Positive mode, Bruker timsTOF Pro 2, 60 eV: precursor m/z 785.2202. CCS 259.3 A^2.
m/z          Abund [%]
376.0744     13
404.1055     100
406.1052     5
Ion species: [2M+Na]+
Suggest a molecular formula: C17H20FN3O4S
